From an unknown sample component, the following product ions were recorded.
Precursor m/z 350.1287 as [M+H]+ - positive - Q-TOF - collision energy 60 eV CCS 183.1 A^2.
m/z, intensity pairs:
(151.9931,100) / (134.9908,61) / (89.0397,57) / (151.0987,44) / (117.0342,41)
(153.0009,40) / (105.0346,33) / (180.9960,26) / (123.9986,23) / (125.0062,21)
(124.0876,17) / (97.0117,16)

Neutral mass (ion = [M+H]+): 350.1287 - 1.0073 = 349.1214 Da.
79 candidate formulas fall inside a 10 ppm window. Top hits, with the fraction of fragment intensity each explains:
C15H19N5O3S +1.6 ppm, 100%
C12H20FN5O4S -1.7 ppm, 100%
C12H17F2N5O5 +4.7 ppm, 100%
Fragment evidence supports C15H19N5O3S and C12H17F2N5O5 equally; accepted formula C15H19N5O3S at +1.6 ppm with RDBE 9.
Key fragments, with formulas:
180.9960 C8H5O3S+, loss of C7H15N5
153.0009 C7H5O2S+, loss of C8H15N5O
151.0987 C7H11N4+, loss of C8H9NO3S
134.9908 C7H3OS+, loss of C8H17N5O2
117.0342 C8H5O+, loss of C7H15N5O2S
105.0346 C7H5O+, loss of C8H15N5O2S; benzoyl
89.0397 C7H5+, loss of C8H15N5O3S
Matched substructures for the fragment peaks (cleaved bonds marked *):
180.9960 *C(=O)c1ccc(C)c(S(*)(=O)=O)c1
153.0009 *c1ccc(C)c(S(*)(=O)=O)c1
151.0987 *N1CCn2c(CC)nnc2C1
117.0342 *C(=O)c1ccc(C)c(*)c1
With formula C15H19N5O3S, the structure that explains the spectrum is CCc1nnc2n1CCN(C(=O)c1ccc(C)c(S(N)(=O)=O)c1)C2.
